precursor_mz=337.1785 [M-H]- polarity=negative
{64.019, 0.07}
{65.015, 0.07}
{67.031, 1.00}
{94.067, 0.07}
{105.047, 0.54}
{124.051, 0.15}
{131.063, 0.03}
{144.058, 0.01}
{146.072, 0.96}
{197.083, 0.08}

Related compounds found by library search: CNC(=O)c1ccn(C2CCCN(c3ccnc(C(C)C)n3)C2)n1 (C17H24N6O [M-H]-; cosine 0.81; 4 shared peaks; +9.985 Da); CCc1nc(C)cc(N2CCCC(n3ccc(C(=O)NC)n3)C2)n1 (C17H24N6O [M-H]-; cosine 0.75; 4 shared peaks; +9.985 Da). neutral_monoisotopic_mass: 338.1855. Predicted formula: C18H22N6O. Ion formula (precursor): C18H21N6O-. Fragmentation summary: 146.072 C8H8N3-, 105.047 C6H5N2-, 67.031 C3H3N2-. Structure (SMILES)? CNC(=O)c1ccn(C2CCCN(c3cc(C)nc(C)c3C#N)C2)n1. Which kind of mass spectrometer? Bruker timsTOF Pro 2. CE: 60 eV. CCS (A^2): 183.8.
